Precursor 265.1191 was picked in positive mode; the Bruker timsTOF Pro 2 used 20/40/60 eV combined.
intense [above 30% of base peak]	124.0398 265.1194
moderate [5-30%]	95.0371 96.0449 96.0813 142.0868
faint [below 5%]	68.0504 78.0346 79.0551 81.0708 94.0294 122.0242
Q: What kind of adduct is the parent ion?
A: [M+H]+
Q: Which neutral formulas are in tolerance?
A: C13H16N2O4 (+3.1 ppm), C11H18F2N2OS (+3.9 ppm), C13H19ClF2O (+9.7 ppm); 18 CHNOPSFCl formulas within 10 ppm
Q: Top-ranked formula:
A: C13H16N2O4
Q: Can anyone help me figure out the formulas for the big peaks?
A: 142.0868 C7H12NO2+, 124.0398 C6H6NO2+, 96.0449 C5H6NO+
Q: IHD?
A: 7
Q: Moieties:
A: carboxylic acid, amide, pyridine, piperidine
Q: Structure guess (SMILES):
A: CC1CC(C(=O)O)CCN1C(=O)c1cncc(O)c1
